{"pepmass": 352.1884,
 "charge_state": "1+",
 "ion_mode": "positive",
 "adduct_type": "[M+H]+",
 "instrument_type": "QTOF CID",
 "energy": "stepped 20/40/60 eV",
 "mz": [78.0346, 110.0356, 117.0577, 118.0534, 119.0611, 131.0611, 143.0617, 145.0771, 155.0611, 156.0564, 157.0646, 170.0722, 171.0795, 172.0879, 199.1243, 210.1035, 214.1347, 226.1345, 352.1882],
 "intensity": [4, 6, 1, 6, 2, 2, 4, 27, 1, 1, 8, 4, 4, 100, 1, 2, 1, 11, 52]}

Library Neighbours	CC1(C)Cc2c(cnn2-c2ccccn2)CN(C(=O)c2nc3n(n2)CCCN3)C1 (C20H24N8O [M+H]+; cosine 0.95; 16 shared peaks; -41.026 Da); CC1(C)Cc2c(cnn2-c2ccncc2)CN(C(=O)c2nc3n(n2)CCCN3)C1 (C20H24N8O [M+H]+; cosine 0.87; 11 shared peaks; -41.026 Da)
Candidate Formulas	C18H21N7O (+1.0 ppm), C18H29N3S2 (+2.4 ppm), C14H29N3O5S (-4.8 ppm), C11H26N7O4P (+7.8 ppm); 43 CHNOPSFCl formulas within 10 ppm
Formula	C18H21N7O
Fragments	226.1345 C14H16N3+, 172.0879 C10H10N3+, 145.0771 C9H9N2+, 118.0534 C7H6N2+, 110.0356 C4H4N3O+
Smiles	Cn1cnc(C(=O)N2Cc3cnn(-c4ccccn4)c3CC(C)(C)C2)n1
